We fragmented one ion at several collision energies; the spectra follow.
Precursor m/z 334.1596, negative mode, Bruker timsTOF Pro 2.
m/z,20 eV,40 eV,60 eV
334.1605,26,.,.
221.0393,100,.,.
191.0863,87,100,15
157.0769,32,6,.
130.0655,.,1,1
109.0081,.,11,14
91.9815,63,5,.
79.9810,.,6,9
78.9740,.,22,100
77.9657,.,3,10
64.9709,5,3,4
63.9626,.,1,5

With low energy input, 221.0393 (C10H9N2O2S-) is the prominent product ion; with high energy input, 78.9740 (HNO2S-) is.
Which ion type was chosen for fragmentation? [M-H]-. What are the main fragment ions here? 221.0393 C10H9N2O2S-; 191.0863 C7H15N2O2S-; 157.0769 C10H9N2-; 91.9815 CH2NO2S-; 78.9740 HNO2S-. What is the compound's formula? C17H25N3O2S. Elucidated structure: c1(CCNS(=O)(=O)N(C)C2CCCCC2)c[nH]c2ccccc12. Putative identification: [cyclohexyl(methyl)sulfamoyl][2-(1H-indol-3-yl)ethyl]amine.
